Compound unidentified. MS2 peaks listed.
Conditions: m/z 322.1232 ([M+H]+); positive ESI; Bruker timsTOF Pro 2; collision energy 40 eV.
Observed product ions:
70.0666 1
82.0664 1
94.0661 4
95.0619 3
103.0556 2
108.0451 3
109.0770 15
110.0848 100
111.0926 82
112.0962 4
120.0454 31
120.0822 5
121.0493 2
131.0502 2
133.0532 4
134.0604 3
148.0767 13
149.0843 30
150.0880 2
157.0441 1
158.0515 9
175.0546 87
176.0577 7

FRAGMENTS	149.0843 C9H11NO+; 120.0454 C7H6NO+; 111.0926 C6H11N2+; 110.0848 C6H10N2+; 109.0770 C6H9N2+
FORMULA	C15H19N3O3S
RDBE	8
GROUPS	aniline nitrogen, sulfonamide, benzene ring, pyrazole
SMILES	Cc1nn(C)c(C)c1S(=O)(=O)N1CC(C)Oc2ccccc21
